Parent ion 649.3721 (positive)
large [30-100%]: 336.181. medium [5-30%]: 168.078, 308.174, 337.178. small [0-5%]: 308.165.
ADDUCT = [2M+Na]+
FORMULA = C17H23N5O
PRECURSOR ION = C34H46N10NaO2+
FRAGMENTS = 336.181 C17H23N5NaO+
SMILES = O=C(Cn1nnnc1CCCc1ccccc1)NCC1CCC1
INSTRUMENT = Bruker timsTOF Pro 2
COLLISION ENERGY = stepped 20/40/60 eV
CCS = 259.5
